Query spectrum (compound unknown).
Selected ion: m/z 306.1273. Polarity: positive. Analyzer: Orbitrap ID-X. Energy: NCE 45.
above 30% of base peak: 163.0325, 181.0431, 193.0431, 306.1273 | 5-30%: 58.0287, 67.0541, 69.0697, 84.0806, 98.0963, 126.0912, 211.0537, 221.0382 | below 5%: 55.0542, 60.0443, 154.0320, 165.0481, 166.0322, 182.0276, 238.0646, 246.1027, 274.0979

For [M+H]+ the neutral molecule weighs 306.1273 - 1.0073 = 305.1200.
Within 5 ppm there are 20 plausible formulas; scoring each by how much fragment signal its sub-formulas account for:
C7H21ClFN7OS -0.2 ppm, 79%
C9H18F3N3O5 +0.6 ppm, 61%
C15H19N3O2S +0.7 ppm, 99%
C14H21ClFNO3 +2.0 ppm, 90%
Formula C15H19N3O2S matches the most product ion signal (+0.7 ppm, 8 rings plus double bonds).
Can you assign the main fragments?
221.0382 C10H9N2O2S+, loss of C5H11N
193.0431 C9H9N2OS+, loss of C6H11NO
181.0431 C8H9N2OS+, loss of C7H11NO
163.0325 C8H7N2S+, loss of C7H13NO2
126.0912 C7H12NO+, loss of C8H8N2OS
98.0963 C6H12N+, loss of C9H8N2O2S
84.0806 C5H10N+, loss of C10H10N2O2S
67.0541 C5H7+, loss of C10H13N3O2S
58.0287 C2H4NO+, loss of C13H16N2OS
Observed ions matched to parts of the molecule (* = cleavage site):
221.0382 *C(=O)Cn1cnc2sc(C)c(C)c2c1=O
193.0431 *Cn1cnc2sc(C)c(C)c2c1=O
181.0431 *n1cnc2sc(C)c(C)c2c1=O
126.0912 *CC(=O)NC1CCCC1
Here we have N-cyclopentyl-2-(5,6-dimethyl-4-oxothieno[2,3-d]pyrimidin-3(4H)-yl)acetamide, C15H19N3O2S, whose SMILES is Cc1sc2ncn(CC(=O)NC3CCCC3)c(=O)c2c1C.
